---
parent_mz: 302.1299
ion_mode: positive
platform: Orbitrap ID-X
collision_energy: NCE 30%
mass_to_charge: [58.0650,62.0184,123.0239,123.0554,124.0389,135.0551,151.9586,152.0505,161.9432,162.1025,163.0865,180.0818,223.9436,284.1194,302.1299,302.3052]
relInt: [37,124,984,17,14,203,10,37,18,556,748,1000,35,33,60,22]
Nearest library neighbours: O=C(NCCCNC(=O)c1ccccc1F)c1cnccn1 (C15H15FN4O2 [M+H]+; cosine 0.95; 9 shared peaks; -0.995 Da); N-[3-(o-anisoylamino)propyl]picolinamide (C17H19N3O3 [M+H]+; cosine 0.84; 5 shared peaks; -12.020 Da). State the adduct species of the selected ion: [M+H]+. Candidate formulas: C16H16FN3O2 (-0.1 ppm), C17H20NO2P (-1.8 ppm), C8H20FN5O4S (+2.1 ppm); 17 CHNOPSFCl formulas within 5 ppm. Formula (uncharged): C16H16FN3O2. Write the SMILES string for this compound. O=C(NCCCNC(=O)c1ccccn1)c1ccc(F)cc1. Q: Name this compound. N-{3-[(4-fluorobenzoyl)amino]propyl}-2-pyridinecarboxamide.
